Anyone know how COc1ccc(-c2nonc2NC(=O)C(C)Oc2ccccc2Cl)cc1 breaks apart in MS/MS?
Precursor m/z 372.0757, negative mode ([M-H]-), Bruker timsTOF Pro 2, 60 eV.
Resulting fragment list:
126.996:100% <C6H4ClO->, 95.025:9%, 91.018:6% <C6H3O->, 151.006:5%
CCS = 183.2
